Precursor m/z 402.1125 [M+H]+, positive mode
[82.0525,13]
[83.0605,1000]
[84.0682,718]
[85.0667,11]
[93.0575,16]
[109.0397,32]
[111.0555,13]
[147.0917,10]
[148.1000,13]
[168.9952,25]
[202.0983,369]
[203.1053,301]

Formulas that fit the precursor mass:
C19H19N3O5S (+1.7 ppm), C12H21F6N3OS2 (+5.5 ppm), C15H23Cl2F2N3O3 (-8.1 ppm), C10H20ClF4N5O5 (-9.2 ppm), C13H24FN3O6S2 (-9.6 ppm); 173 CHNOPSFCl formulas within 10 ppm
Proposed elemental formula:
C19H19N3O5S
Product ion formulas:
202.0983 C11H12N3O+, 109.0397 C5H5N2O+, 84.0682 C4H8N2+, 83.0605 C4H7N2+
Molecular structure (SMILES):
COC(=O)c1cccc(S(=O)(=O)Nc2c(C)n(C)n(-c3ccccc3)c2=O)c1
MS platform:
Bruker timsTOF Pro 2
Which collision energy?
40 eV
CCS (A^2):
185.3
